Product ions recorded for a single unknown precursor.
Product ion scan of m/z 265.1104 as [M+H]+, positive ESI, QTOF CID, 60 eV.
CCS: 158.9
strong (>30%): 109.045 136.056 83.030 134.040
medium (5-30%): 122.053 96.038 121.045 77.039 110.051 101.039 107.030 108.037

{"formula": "C12H13FN4O2", "smiles": "COC(=O)CCn1nnc(-c2ccc(F)c(C)c2)n1"}
